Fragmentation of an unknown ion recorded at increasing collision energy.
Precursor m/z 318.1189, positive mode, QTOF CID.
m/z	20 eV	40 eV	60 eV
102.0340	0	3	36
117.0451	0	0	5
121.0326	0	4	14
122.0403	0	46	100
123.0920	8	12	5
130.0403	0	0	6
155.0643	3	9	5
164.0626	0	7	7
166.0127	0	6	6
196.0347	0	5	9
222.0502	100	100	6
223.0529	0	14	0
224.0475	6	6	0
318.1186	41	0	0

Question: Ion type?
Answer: [M+H]+
Question: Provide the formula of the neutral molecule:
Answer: C15H16FN5S
Question: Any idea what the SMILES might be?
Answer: Cc1cc(C)n(CCSc2nnc(-c3ccccc3F)[nH]2)n1
